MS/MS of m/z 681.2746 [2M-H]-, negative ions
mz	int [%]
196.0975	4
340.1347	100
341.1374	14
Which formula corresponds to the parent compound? C15H23N3O4S
For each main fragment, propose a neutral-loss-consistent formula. 196.0975 C10H14NO3-
2D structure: COCc1csc(NC(=O)NC(C)C2CC(C(=O)O)C2(C)C)n1
Which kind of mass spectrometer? Bruker timsTOF Pro 2
Collision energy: 20 eV
CCS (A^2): 258.4
